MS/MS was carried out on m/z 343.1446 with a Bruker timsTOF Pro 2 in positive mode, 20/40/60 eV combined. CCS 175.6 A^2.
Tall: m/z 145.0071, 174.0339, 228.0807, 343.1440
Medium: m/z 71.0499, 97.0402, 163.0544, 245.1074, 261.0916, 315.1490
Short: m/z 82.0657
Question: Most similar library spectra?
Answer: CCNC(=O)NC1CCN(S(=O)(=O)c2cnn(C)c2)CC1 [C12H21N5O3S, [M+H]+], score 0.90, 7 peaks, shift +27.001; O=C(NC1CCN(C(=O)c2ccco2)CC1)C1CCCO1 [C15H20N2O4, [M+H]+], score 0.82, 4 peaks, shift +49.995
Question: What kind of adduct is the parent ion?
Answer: [M+H]+
Question: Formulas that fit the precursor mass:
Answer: C9H17F3N8O3 (-0.7 ppm), C14H22N4O4S (+3.4 ppm), C15H15FN8O (+6.0 ppm), C11H26N4O4S2 (-6.5 ppm); 65 CHNOPSFCl formulas within 10 ppm
Question: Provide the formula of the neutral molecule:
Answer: C14H22N4O4S
Question: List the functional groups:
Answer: amide, sulfonamide, piperidine, pyrazole
Question: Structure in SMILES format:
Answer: Cn1cc(S(=O)(=O)N2CCC(NC(=O)C3CCCO3)CC2)cn1
